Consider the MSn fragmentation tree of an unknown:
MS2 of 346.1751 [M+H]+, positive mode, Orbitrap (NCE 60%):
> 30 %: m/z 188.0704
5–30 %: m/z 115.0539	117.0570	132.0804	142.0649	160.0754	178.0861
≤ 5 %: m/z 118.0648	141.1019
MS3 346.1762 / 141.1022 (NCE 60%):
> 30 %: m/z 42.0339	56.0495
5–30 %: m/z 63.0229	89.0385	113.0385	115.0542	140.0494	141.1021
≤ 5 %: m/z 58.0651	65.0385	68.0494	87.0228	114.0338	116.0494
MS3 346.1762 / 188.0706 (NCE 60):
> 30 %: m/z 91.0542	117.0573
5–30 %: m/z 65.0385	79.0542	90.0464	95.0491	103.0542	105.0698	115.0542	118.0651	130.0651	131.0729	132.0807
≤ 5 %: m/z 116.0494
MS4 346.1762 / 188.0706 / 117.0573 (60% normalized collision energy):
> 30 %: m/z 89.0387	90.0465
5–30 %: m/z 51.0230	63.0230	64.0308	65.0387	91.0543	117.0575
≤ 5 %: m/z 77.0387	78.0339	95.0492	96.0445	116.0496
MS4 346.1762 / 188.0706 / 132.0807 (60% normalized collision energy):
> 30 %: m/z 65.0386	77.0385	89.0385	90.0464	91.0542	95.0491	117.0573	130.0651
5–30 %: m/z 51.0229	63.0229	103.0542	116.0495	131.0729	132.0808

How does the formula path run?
C18H24N3O4+, minus C11H11NO3 gives C7H13N2O+
C18H24N3O4+, minus C7H14N2O2 gives C11H10NO2+, minus C3H3O2 gives C8H7N+
C18H24N3O4+, minus C7H14N2O2 gives C11H10NO2+, minus C2O2 gives C9H10N+
- What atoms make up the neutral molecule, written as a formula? C18H23N3O4
- Inferred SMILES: CC(=O)NCC1CN(C(=O)c2ccc3c(c2)CCC(=O)N3C)CCO1
